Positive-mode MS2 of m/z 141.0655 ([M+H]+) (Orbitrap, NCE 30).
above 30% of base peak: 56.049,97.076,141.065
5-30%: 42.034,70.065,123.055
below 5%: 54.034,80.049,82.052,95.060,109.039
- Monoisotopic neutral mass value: 140.0586
- What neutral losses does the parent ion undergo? H2O (water) to 123.055; CO2 (carbon dioxide) to 97.076
- Proposed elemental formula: C6H8N2O2
- Present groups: carboxylic acid; pyrazole
- Best-matching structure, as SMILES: Cc1cnn(C)c1C(=O)O
- Identity: 1,4-dimethyl-1H-pyrazole-5-carboxylic acid
